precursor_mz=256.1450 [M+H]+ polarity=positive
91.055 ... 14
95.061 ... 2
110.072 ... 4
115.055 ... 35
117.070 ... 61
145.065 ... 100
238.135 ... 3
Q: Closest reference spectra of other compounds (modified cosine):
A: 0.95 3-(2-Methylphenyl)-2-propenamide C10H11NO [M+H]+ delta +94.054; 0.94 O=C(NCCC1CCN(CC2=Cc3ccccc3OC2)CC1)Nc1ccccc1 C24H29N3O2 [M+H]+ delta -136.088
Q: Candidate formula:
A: C15H17N3O
Q: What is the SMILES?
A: Cc1n[nH]c(C)c1NC(=O)c1ccc2c(c1)CCC2
Q: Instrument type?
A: Bruker timsTOF Pro 2
Q: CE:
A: 40 eV
Q: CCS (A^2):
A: 172.3
